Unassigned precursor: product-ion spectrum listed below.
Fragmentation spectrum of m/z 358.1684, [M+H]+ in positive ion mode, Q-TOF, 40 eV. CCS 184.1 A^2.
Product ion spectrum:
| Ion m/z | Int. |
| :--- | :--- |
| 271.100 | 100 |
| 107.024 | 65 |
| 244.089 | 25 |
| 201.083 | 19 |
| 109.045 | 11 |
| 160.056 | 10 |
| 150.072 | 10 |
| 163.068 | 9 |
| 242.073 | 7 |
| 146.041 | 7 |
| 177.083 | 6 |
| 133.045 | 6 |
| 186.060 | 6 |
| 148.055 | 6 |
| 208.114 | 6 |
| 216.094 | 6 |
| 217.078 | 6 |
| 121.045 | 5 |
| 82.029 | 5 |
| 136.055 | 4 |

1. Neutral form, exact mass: 357.1601
2. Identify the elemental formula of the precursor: C18H21FN5O2+
3. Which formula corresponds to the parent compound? C18H20FN5O2
4. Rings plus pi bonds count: 11
5. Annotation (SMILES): Cc1noc2ncnc(NCC(c3cccc(F)c3)N3CCOCC3)c12
